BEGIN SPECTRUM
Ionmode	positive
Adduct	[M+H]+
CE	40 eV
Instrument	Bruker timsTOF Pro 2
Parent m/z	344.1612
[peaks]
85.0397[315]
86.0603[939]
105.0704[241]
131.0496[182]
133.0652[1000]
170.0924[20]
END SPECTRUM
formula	C18H21N3O4
smiles	Cc1nnc(C2COCCN2C(=O)CC2CCOc3ccccc32)o1
